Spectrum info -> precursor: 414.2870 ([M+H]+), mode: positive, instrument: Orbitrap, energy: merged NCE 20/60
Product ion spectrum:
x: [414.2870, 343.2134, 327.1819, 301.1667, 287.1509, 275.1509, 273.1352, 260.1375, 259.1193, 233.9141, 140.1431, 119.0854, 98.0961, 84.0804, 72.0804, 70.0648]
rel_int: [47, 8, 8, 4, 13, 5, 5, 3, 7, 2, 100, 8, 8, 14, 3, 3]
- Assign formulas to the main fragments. 287.1509 C15H19N4O2+; 140.1431 C9H18N+; 84.0804 C5H10N+
- What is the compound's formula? C23H35N5O2
- Canonical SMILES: C(CCCN1CCCC1)CNc1nc(N2CCCC2)nc2cc(OC)c(OC)cc12
